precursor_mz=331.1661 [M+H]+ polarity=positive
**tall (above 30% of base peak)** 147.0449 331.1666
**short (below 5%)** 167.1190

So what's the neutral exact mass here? 330.1580
Formula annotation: C18H22N2O4
Assigned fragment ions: 147.0449 C9H7O2+
Functional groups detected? amide, benzene ring, pyrrolidine
Identify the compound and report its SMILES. C1COCC2CN(C(=O)c3ccc4c(c3)CCO4)CC12C(=O)NC
Known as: (3aR,7aR)-2-(2,3-dihydro-1-benzofuran-5-carbonyl)-N-methyl-octahydropyrano[3,4-c]pyrrole-7a-carboxamide
Which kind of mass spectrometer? Bruker timsTOF Pro 2
CE: 20 eV
CCS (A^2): 178.6
